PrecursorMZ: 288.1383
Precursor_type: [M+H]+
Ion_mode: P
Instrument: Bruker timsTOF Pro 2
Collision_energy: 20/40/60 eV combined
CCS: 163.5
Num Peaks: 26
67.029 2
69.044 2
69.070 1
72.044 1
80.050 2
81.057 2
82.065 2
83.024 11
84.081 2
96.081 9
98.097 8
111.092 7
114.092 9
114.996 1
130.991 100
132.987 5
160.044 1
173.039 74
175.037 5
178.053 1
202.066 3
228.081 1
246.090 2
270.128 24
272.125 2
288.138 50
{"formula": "C12H21N3O3S", "groups": "alcohol; sulfonamide; pyrrolidine; pyrazole", "smiles": "CC1CN(S(=O)(=O)c2cnn(C(C)C)c2)CC1CO"}
